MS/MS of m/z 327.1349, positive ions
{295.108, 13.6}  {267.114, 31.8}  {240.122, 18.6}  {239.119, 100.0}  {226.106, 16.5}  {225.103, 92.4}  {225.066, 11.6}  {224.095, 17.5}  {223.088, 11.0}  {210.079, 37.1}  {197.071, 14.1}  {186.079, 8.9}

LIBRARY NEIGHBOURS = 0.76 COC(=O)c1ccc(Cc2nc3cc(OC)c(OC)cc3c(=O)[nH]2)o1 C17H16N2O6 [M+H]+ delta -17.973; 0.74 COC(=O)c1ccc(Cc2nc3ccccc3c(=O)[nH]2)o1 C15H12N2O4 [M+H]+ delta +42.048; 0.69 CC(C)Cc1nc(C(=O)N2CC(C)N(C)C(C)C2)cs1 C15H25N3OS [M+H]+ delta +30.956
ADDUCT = [M+H]+
NEUTRAL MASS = 326.1267
FORMULA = C18H18N2O4
FRAGMENTS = 295.108 C17H15N2O3+, 267.114 C16H15N2O2+, 239.119 C15H15N2O+, 225.103 C14H13N2O+, 225.066 C13H9N2O2+, 223.088 C14H11N2O+, 210.079 C13H10N2O+, 197.071 C12H9N2O+
NEUTRAL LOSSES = CH4O (methanol) to 295.108
SMILES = COC(=O)c1ccc(Cc2nc3ccc(C(C)C)cc3c(=O)[nH]2)o1
INSTRUMENT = Bruker timsTOF Pro 2
COLLISION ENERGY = 40 eV
CCS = 180.7
